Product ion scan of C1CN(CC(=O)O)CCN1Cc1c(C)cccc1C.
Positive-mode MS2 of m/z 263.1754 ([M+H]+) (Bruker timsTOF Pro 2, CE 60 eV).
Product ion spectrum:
strong (>30%): 77.040 [C6H5+] 91.055 [C7H7+] 119.086 [C9H11+]
medium (5-30%): 78.047 79.055 93.071 [C7H9+] 103.055 [C8H7+] 104.062 [C8H8+] 115.055 [C9H7+] 117.071 [C9H9+]
weak (<5%): 65.039 [C5H5+] 83.061 [C4H7N2+] 84.069 [C4H8N2+] 102.047 [C8H6+]
